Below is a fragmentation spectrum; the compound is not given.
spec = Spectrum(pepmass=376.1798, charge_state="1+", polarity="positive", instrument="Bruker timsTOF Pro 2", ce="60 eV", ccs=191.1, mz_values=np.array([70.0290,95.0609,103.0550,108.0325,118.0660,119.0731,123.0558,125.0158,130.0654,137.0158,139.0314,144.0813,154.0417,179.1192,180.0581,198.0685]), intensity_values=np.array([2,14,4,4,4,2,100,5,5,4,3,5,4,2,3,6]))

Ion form [M+H]+; neutral M computed as 376.1798 - 1.0073 = 375.1725.
formula_candidates=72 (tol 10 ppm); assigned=C20H26ClN3O2; error=+3.1 ppm; rdbe=9
Explaining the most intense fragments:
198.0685 C10H13ClNO+, loss of C10H14N2O
154.0417 C8H9ClN+, loss of C12H18N2O2
144.0813 C10H10N+, loss of C10H17ClN2O2
130.0654 C9H8N+, loss of C11H19ClN2O2
125.0158 C7H6Cl+, loss of C13H21N3O2; chlorobenzyl
123.0558 C6H7N2O+, loss of C14H20ClNO
118.0660 C8H8N+, loss of C12H19ClN2O2
103.0550 C8H7+, loss of C12H20ClN3O2
95.0609 C5H7N2+, loss of C15H20ClNO2
Taken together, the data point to CCc1c(C(=O)N2CCOC(c3ccccc3Cl)C2)cnn1CC(C)C (C20H26ClN3O2).
Some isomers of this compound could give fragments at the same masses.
